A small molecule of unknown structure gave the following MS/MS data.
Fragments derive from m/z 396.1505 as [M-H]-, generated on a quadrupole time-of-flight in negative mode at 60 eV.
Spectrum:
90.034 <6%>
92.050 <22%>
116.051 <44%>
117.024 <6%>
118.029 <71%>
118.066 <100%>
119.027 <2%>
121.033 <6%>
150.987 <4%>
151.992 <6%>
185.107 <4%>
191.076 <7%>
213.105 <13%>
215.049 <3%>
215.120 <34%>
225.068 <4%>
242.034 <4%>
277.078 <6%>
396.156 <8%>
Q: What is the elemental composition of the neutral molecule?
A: C22H24ClN3O2
Q: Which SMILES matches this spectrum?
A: CC1CCCCN1C(=O)c1ccc(NC(=O)C2(c3ccccn3)CC2)cc1Cl
